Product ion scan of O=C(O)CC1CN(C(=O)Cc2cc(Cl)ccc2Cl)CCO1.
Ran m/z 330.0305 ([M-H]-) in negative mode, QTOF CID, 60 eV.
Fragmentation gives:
high (over 30%): [148.979 [C8H2ClO-], 184.956 [C8H3Cl2O-]]
mid (5 to 30%): [105.022, 142.042, 144.065 [C6H10NO3-], 158.975 [C7H5Cl2-]]
low (up to 5%): [95.025, 105.017]
CCS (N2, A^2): 174.9
